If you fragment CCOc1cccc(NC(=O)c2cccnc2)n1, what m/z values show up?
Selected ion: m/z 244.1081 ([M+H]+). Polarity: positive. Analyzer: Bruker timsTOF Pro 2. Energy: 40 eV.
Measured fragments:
66.034  19 | 78.034  100 | 80.050  11 | 94.029  95 |
105.045  21 | 106.029  86 | 112.040  4 | 123.055  4 |
137.035  5 | 171.055  3 | 198.067  19
CCS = 155.1
